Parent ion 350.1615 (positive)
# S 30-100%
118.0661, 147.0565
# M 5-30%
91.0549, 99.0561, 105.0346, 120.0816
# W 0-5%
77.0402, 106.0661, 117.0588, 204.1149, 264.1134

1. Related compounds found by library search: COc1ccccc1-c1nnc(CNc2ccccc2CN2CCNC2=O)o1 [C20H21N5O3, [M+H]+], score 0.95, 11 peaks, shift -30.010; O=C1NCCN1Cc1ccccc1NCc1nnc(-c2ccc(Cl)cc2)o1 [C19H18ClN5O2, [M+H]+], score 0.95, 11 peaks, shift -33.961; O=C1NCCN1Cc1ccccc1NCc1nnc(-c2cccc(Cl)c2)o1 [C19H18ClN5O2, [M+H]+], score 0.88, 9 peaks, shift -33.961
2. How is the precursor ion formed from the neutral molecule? [M+H]+
3. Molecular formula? C19H19N5O2
4. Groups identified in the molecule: aniline nitrogen, urea, benzene ring
5. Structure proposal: O=C1NCCN1Cc1ccccc1NCc1nnc(-c2ccccc2)o1
6. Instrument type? Bruker timsTOF Pro 2
7. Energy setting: 40 eV
8. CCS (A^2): 254.2
